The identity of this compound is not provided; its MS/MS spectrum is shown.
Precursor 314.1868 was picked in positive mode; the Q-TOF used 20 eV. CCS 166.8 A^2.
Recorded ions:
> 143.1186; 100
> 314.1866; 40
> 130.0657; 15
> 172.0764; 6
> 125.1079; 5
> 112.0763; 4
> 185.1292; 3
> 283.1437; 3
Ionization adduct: [M+H]+. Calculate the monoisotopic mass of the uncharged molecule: 313.1790. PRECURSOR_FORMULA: C18H24N3O2+. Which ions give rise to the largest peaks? 172.0764 C11H10NO+, 143.1186 C7H15N2O+, 130.0657 C9H8N+, 125.1079 C7H13N2+, 112.0763 C6H10NO+. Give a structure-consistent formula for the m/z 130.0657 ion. C9H8N+. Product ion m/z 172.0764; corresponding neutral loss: C7H14N2O. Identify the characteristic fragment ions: 130.0657 = indolylmethyl (quinolinium). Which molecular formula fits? C18H23N3O2. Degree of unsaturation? 9. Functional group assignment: amide; benzene ring; indole; piperidine. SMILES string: CNC(=O)C1CCCN(C(=O)CCc2c[nH]c3ccccc23)C1.
